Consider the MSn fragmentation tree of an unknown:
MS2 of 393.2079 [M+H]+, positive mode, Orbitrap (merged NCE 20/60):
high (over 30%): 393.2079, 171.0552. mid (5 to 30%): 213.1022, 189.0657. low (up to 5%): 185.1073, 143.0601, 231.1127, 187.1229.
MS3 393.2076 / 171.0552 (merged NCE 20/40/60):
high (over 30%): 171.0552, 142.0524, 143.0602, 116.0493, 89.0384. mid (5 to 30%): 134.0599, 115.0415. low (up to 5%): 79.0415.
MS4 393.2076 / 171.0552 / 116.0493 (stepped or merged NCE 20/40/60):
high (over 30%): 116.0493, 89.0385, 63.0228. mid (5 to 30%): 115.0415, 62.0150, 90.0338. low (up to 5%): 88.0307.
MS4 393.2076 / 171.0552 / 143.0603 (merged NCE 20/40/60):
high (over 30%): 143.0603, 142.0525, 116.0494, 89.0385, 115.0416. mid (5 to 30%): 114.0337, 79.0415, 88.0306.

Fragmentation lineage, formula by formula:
C23H26FN4O+, minus C13H19FN2 gives C10H7N2O+, minus C2HNO gives C8H6N+
C23H26FN4O+, minus C13H19FN2 gives C10H7N2O+, minus CO gives C9H7N2+
{"formula": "C23H25FN4O", "name": "1-(4-FLUOROPHENYL)-4-[1-PROPYL-4-(PYRIDIN-4-YL)-1H-PYRROLE-2-CARBONYL]PIPERAZINE", "smiles": "C1CN(C(=O)c2cc(-c3ccncc3)cn2CCC)CCN1c1ccc(F)cc1"}
